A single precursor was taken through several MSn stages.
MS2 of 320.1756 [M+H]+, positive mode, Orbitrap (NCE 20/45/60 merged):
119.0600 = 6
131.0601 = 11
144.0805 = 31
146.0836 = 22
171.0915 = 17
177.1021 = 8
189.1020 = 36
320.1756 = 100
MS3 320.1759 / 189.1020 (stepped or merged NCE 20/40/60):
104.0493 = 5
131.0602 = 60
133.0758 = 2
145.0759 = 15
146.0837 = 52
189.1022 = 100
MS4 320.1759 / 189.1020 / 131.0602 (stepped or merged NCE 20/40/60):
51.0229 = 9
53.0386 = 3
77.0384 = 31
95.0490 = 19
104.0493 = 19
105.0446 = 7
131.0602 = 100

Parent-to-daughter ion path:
C20H22N3O+, minus C9H9N gives C11H13N2O+, minus C3H6O gives C8H7N2+
1. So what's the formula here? C20H21N3O
2. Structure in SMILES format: Cc1[nH]c2ccccc2c1Cc1nc2ccccc2n1CC(C)O
